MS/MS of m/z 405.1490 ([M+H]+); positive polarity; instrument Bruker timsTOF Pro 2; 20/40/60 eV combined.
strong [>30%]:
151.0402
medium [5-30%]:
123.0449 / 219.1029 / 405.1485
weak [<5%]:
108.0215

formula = C20H24N2O5S
groups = ester, amide, methoxy, benzene ring, thiazole
smiles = COC(=O)Cc1csc(N(C)C(=O)c2ccc(OC3CCCC3)c(OC)c2)n1
